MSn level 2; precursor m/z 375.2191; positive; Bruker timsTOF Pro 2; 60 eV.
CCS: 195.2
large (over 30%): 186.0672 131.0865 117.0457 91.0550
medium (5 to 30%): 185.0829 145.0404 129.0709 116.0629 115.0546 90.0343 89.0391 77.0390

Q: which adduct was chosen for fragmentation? [M+H]+
Possible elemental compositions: C13H27FN10S (-1.8 ppm), C23H26N4O (+3.1 ppm), C12H28F2N6O5 (+7.7 ppm); 50 CHNOPSFCl formulas within 10 ppm
Write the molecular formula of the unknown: C23H26N4O
What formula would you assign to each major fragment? 186.0672 C10H8N3O+, 131.0865 C10H11+, 91.0550 C7H7+
Compound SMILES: CCCN(C(=O)c1nc(C)n(-c2ccccc2)n1)C1CCc2ccccc2C1
